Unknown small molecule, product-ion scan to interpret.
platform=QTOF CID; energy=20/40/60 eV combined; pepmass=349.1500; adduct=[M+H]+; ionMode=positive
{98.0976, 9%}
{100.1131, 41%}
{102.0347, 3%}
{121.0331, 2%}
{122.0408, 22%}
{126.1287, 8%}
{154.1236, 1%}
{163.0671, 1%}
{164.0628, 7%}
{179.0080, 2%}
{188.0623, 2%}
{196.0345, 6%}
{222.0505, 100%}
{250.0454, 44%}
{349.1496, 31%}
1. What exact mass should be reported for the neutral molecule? 348.1420
2. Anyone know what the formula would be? C17H21FN4OS
3. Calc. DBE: 9
4. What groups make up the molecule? amide, thioether, benzene ring, piperidine, aryl fluoride
5. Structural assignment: CC1CCN(C(=O)C(C)Sc2nc(-c3ccccc3F)n[nH]2)CC1
